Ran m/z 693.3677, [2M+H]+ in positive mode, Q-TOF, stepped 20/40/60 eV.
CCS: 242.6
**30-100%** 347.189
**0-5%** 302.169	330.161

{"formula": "C18H23FN4O2", "precursor_ion": "C36H47F2N8O4+", "smiles": "Cn1c(N2CCC(C3OCCC3C(N)=O)CC2)nc2c(F)cccc21", "name": "(2R,3S)-2-[1-(4-fluoro-1-methyl-1H-1,3-benzodiazol-2-yl)piperidin-4-yl]oxolane-3-carboxamide"}
